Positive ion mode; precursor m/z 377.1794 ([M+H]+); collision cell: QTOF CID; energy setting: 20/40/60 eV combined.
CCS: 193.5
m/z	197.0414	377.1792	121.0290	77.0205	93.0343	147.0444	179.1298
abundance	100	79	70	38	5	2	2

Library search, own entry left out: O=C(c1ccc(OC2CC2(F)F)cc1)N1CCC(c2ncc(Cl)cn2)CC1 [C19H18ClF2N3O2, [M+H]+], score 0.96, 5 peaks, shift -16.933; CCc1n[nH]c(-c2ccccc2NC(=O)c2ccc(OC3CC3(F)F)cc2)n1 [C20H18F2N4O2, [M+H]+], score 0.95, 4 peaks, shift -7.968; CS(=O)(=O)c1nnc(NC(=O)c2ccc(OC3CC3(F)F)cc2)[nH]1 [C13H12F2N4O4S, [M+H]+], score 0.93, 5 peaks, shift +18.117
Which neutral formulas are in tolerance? C15H30F2O6S (-2.6 ppm), C19H22F2N4O2 (+2.8 ppm), C14H28F3N2O4P (-4.7 ppm), C17H21F5N4 (+9.3 ppm); 91 CHNOPSFCl formulas within 10 ppm
Which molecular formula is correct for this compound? C19H22F2N4O2
Precursor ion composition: C19H23F2N4O2+
Which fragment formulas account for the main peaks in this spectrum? 197.0414 C10H7F2O2+, 121.0290 C7H5O2+, 77.0205 C3H3F2+
What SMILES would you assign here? CCc1nc(C2CCN(C(=O)c3ccc(OC4CC4(F)F)cc3)CC2)n[nH]1
